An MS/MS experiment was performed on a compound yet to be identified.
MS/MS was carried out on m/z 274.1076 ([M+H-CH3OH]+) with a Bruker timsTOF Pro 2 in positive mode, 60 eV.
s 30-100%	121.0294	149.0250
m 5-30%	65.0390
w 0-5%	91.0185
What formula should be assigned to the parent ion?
C15H16NO4+
Identify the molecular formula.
C16H19NO5
Please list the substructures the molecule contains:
ester, amide, methoxy, benzene ring
Predicted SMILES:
COC(=O)C1(NC(=O)c2ccc3c(c2)OCO3)CCCCC1
